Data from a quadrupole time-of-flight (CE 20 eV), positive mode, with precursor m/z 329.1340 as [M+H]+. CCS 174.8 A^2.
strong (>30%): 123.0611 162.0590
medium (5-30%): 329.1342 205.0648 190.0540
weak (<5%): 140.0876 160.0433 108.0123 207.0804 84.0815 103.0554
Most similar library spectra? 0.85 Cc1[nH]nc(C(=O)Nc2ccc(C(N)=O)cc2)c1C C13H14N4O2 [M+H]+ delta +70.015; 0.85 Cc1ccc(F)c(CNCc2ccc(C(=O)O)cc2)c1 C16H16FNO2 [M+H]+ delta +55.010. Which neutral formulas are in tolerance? C20H18F2O2 (-2.3 ppm), C15H21FN2O3S (+3.1 ppm), C12H25FN2O3S2 (-7.1 ppm), C10H19F3N6OS (-7.9 ppm); 60 CHNOPSFCl formulas within 10 ppm. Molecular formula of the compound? C15H21FN2O3S. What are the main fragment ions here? 190.0540 C7H12NO3S+; 162.0590 C6H12NO2S+; 140.0876 C8H11FN+; 123.0611 C8H8F+. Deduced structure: Cc1ccc(CNC(=O)C2CCN(S(C)(=O)=O)CC2)cc1F.
